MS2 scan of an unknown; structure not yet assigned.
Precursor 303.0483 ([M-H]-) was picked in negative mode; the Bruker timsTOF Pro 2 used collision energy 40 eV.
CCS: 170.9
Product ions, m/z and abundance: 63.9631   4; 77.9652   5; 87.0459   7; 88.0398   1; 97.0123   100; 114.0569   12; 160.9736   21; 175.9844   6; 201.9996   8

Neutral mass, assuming [M-H]-: 303.0483 + 1.0073 = 304.0556 Da.
Candidates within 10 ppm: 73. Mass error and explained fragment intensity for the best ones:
C9H10F2N6O2S +0.6 ppm, 100%
C11H16N2O4S2 +1.4 ppm, 100%
C8H14F2N2O6S +5.0 ppm, 100%
Tie-break: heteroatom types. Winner C11H16N2O4S2 (+1.4 ppm, RDBE 5); runner-up C9H10F2N6O2S needs more element kinds.
MS2 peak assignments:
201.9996 C7H8NO2S2-, loss of C4H7NO2
175.9844 C5H6NO2S2-, loss of C6H9NO2
160.9736 C5H5O2S2-, loss of C6H10N2O2
114.0569 C5H8NO2-, loss of C6H7NO2S2
97.0123 C5H5S-, loss of C6H10N2O4S
87.0459 C4H7O2-, loss of C7H8N2O2S2
77.9652 NO2S-, loss of C11H15NO2S
Fragment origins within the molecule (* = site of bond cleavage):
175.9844 *N(*)S(=O)(=O)c1ccc(C)s1
160.9736 *S(=O)(=O)c1ccc(C)s1
97.0123 *c1ccc(C)s1
The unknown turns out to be 2-methoxy-N-{1-[(5-methylthiophen-2-yl)sulfonyl]azetidin-3-yl}acetamide; its formula is C11H16N2O4S2 and its SMILES is COCC(=O)NC1CN(S(=O)(=O)c2ccc(C)s2)C1.
